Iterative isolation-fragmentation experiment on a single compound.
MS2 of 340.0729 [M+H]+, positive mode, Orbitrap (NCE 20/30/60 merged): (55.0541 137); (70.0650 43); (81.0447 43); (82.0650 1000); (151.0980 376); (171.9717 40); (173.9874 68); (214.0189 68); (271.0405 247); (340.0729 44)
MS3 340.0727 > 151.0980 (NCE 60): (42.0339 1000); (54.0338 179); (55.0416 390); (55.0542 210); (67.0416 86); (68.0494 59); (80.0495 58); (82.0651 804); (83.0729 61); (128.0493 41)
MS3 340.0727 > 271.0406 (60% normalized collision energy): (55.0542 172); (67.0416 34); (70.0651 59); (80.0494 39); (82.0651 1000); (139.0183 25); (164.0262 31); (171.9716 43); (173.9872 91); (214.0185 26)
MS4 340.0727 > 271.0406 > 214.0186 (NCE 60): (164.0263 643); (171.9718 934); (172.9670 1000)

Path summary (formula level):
C14H16Cl2N5O+ -(C7H5Cl2NO)-> C7H11N4+
C14H16Cl2N5O+ -(C2H3N3)-> C12H13Cl2N2O+ -(C2H3NO)-> C10H10Cl2N+
Formula: C14H15Cl2N5O
Smiles: O=C(CN1CCC(n2ccnn2)C1)Nc1ccc(Cl)cc1Cl
